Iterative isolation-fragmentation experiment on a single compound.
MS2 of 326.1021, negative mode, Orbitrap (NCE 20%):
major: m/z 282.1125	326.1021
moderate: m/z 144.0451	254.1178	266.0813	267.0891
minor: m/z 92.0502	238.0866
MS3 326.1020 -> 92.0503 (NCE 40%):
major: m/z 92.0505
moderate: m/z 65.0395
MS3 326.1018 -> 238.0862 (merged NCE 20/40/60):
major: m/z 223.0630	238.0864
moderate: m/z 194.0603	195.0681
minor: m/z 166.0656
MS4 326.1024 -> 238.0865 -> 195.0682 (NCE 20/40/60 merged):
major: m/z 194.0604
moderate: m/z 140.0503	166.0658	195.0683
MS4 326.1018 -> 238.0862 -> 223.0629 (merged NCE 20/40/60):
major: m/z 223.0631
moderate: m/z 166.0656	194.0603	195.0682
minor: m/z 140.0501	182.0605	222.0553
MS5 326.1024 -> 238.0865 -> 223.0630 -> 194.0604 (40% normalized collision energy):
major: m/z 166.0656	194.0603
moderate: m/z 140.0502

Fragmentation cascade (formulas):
C18H16NO5- -(C12H10O5)-> C6H6N-
C18H16NO5- -(C3H4O3)-> C15H12NO2- -(C2H3O)-> C13H9NO-
C18H16NO5- -(C3H4O3)-> C15H12NO2- -(CH3)-> C14H9NO2- -(CHO)-> C13H8NO-
Precursor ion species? [M-H]-. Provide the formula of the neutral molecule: C18H17NO5. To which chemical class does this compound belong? Cinnamic acids and derivatives / Cinnamic acid amides. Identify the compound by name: tranilast. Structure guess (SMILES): COc1ccc(C=CC(=O)Nc2ccccc2C(=O)O)cc1OC.
